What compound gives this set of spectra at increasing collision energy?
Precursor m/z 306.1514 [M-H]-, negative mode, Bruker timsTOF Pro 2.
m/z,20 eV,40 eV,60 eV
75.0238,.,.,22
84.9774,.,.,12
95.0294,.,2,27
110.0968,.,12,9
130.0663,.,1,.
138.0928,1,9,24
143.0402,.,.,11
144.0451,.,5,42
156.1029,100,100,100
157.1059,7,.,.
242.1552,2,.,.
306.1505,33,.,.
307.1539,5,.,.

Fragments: 156.1029 C8H14NO2-; 144.0451 C9H6NO-; 138.0928 C8H12NO-; 110.0968 C7H12N-; 95.0294 C6H4F-; 75.0238 C6H3-
Formula: C17H22FNO3
Smiles: O=C(O)CCC1CCCCN1C(=O)CCc1ccccc1F
